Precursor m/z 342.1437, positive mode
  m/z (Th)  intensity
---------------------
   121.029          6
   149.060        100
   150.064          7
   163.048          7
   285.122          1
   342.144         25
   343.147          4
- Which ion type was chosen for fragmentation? [M+H]+
- What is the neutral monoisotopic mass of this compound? 341.1351
- Molecular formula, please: C16H18F3N3O2
- Write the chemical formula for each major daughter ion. 163.048 C6H6F3N2+; 149.060 C9H9O2+; 121.029 C7H5O2+
- Connectivity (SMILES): FC(F)(F)Cn1ccnc1CN(C)C(=O)c1ccc(OCC)cc1
- Which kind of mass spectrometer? Bruker timsTOF Pro 2
- Collision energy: 20 eV
- CCS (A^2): 179.4
